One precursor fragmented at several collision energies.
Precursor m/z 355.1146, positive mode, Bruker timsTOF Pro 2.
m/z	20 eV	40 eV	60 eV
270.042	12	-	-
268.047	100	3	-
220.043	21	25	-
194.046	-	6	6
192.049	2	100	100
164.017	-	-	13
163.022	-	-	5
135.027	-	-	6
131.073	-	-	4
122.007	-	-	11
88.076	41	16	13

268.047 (C12H14NO2S2+) is most intense at low collision energy but is overtaken by 192.049 (C10H10NOS+) at high collision energy.
1. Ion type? [M+H]+
2. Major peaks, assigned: 268.047 C12H14NO2S2+; 220.043 C11H10NO2S+; 192.049 C10H10NOS+; 164.017 C8H6NOS+; 88.076 C4H10NO+
3. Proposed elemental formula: C16H22N2O3S2
4. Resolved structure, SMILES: CSCC(=O)Nc1sc2c(c1C(=O)N1CCOCC1)CCCC2
